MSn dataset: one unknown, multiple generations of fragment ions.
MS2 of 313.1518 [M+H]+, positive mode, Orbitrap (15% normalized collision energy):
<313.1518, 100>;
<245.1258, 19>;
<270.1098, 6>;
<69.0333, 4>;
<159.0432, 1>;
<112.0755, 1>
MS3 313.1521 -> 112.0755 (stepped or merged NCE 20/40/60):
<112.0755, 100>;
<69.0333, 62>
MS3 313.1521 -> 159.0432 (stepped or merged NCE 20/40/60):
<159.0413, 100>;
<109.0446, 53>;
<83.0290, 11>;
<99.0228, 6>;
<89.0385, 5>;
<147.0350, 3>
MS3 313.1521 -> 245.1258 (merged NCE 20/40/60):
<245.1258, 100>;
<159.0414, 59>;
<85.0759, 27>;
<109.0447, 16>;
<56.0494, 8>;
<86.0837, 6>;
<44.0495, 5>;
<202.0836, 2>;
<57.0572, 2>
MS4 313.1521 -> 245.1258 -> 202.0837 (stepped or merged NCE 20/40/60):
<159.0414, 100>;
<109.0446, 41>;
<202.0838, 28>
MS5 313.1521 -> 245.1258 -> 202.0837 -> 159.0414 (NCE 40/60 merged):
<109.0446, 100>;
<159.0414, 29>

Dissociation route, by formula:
C16H20F3N2O+ -(C10H10F3N)-> C6H10NO+
C16H20F3N2O+ -(C4H4O)-> C12H16F3N2+ -(C2H5N)-> C10H11F3N+ -(C2H5N)-> C8H6F3+
Q: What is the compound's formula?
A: C16H19F3N2O
Q: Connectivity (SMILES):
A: O=C(C1CC1)N1CCN(Cc2ccc(C(F)(F)F)cc2)CC1
Q: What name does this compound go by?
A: 1-cyclopropanecarbonyl-4-{[4-(trifluoromethyl)phenyl]methyl}piperazine
